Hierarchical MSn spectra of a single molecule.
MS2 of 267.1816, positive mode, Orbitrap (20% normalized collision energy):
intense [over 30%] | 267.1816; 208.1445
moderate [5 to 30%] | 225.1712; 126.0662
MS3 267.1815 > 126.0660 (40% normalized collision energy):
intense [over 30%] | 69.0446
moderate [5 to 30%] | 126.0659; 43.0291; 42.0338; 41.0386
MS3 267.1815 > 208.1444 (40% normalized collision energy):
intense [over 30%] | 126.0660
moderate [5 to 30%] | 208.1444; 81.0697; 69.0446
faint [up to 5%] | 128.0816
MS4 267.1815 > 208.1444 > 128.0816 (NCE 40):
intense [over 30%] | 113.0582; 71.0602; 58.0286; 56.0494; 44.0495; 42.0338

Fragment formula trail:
C13H23N4O2+ -(C8H15NO)-> C5H8N3O+
C13H23N4O2+ -(C2H5NO)-> C11H18N3O+ -(C6H8)-> C5H10N3O+
{"adduct": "[M+H]+", "formula": "C13H22N4O2", "smiles": "CC(=O)NC1CCCCC1Cc1nn(C)c(=O)n1C"}
